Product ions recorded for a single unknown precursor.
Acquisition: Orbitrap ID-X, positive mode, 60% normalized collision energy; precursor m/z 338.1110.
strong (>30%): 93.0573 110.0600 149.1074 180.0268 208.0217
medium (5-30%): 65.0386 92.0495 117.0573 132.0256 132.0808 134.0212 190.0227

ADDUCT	[M+H]+
FORMULA	C16H14F3N3O2
GROUPS	amide; pyridine; trifluoromethyl
SMILES	O=C(c1cc(C(F)(F)F)c[nH]c1=O)N(Cc1ccccn1)C1CC1
